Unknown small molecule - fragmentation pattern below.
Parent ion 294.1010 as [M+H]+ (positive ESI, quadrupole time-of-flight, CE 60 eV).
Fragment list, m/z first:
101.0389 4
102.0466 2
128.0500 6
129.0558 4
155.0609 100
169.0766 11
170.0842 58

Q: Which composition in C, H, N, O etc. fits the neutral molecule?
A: C14H16ClN3O2
Q: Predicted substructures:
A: amide, methoxy, benzene ring, imidazole, aryl chloride
Q: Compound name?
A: N-[(4-chlorophenyl)(1-methyl-1H-imidazol-2-yl)methyl]-2-methoxyacetamide
Q: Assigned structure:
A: COCC(=O)NC(c1ccc(Cl)cc1)c1nccn1C
